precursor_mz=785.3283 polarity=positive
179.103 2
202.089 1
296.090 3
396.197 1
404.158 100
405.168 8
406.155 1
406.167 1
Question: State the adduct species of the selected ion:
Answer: [2M+Na]+
Question: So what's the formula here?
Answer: C21H23N3O4
Question: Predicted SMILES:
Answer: Cc1cccc(NC(=O)C2CCCN(C(=O)c3ccc4c(c3)OCCO4)C2)n1
Question: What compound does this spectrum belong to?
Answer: 1-(2,3-dihydro-1,4-benzodioxine-6-carbonyl)-N-(6-methylpyridin-2-yl)piperidine-3-carboxamide
Question: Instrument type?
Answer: Bruker timsTOF Pro 2
Question: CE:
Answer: 60 eV
Question: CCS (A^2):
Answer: 273.3
